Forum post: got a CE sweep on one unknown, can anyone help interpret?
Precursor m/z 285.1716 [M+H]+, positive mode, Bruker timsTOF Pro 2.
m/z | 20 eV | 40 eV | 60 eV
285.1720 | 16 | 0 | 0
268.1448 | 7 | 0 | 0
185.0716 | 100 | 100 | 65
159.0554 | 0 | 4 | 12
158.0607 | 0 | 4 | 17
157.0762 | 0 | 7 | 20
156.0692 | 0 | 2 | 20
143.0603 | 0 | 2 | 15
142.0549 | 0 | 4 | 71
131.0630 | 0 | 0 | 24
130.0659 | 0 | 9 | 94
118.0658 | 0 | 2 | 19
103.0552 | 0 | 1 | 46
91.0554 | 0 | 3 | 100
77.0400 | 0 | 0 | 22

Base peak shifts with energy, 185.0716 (C11H9N2O+) first, then 91.0554 (C7H7+) at the top of the ramp.
Formula: C16H20N4O
Smiles: Cc1ccccc1-n1cc(C(=O)N2CCC(N)CC2)cn1
